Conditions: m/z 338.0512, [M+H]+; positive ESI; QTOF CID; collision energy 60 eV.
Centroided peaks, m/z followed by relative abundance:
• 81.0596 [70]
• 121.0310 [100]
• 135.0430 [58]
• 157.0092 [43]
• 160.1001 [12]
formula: C12H13F2NO6S
smiles: CC(C)(CC(=O)O)NS(=O)(=O)c1ccc2c(c1)OC(F)(F)O2
